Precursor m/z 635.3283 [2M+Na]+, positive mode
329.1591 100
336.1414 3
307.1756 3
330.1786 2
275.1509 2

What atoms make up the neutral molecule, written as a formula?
C15H22N4O3
Product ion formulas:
329.1591 C15H22N4NaO3+
Substructure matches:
amide; lactam; methoxy; pyrazole
Assigned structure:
C1C(n2cc(C)cn2)CN1C(=O)C1CC(=O)N(CCOC)C1
Instrument:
Bruker timsTOF Pro 2
CE:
stepped 20/40/60 eV
Collision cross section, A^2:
243.0
